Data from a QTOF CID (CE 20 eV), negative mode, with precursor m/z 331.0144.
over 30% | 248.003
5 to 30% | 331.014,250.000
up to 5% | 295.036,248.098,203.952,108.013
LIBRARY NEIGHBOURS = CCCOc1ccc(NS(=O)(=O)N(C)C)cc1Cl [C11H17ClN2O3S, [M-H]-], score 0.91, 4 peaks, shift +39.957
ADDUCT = [M-H]-
FORMULA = C10H12ClF3N2O3S
FRAGMENTS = 203.952 C6H3ClNO3S-
GROUPS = aniline nitrogen, sulfonamide, benzene ring, trifluoromethyl, aryl chloride
SMILES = CN(C)S(=O)(=O)Nc1ccc(OCC(F)(F)F)c(Cl)c1
